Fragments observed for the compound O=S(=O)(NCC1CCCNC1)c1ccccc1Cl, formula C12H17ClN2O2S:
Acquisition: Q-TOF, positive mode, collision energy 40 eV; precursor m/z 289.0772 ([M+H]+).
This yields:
81.070;15, 82.065;54, 96.081;15, 98.097;100, 111.000;85, 139.006;20, 174.962;59, 289.078;53
CCS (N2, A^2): 160.6
